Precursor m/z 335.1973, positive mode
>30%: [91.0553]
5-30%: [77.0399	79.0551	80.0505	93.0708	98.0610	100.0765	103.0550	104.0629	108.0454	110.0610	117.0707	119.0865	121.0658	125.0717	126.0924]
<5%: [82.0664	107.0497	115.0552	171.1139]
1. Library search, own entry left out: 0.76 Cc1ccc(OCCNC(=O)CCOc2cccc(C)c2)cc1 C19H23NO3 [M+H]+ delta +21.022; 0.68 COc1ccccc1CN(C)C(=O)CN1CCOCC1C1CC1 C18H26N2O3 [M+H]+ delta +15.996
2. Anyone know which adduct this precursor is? [M+H]+
3. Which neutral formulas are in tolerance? C11H23F5N6 (-1.2 ppm), C18H26N2O4 (+2.3 ppm), C17H31ClO4 (-3.2 ppm), C18H26F4O (-5.8 ppm); 28 CHNOPSFCl formulas within 10 ppm
4. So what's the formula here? C18H26N2O4
5. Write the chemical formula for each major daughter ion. 126.0924 C7H12NO+, 119.0865 C9H11+, 108.0454 C6H6NO+, 98.0610 C5H8NO+, 91.0553 C7H7+
6. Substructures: amide; alcohol; benzene ring; piperidine
7. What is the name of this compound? 4-hydroxy-1-{2-[3-(propan-2-yl)phenoxy]propanoyl}piperidine-4-carboxamide
8. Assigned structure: CC(Oc1cccc(C(C)C)c1)C(=O)N1CCC(O)(C(N)=O)CC1
9. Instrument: Bruker timsTOF Pro 2
10. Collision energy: 60 eV
11. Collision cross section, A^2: 185.1
